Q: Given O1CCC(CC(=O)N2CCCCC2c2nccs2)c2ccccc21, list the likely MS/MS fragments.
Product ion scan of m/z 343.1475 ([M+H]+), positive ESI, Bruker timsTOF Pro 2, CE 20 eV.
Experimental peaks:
small: [258.149 [C16H20NO2+]]
medium: [84.081 [C5H10N+] / 86.006 [C3H4NS+] / 133.065 [C9H9O+]]
large: [169.080 [C8H13N2S+] / 343.148 [C19H23N2O2S+]]
CCS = 171.1
